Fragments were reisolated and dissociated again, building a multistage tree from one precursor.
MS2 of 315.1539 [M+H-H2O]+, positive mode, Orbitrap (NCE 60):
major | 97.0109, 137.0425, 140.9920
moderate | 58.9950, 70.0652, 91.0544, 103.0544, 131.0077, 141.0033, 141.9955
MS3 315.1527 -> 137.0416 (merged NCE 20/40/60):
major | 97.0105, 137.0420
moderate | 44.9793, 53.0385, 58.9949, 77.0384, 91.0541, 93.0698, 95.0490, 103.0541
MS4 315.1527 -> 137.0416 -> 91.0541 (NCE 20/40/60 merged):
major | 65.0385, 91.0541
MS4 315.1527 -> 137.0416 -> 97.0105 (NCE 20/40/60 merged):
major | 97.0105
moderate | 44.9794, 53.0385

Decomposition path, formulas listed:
C18H23N2OS+ -(C10H14N2O)-> C8H9S+ -(CH2S)-> C7H7+
C18H23N2OS+ -(C10H14N2O)-> C8H9S+ -(C3H4)-> C5H5S+
FORMULA	C18H24N2O2S
SMILES	CC(O)(CNC(=O)NCCCc1ccccc1)Cc1ccsc1
NAME	3-{2-hydroxy-2-[(thiophen-3-yl)methyl]propyl}-1-(3-phenylpropyl)urea
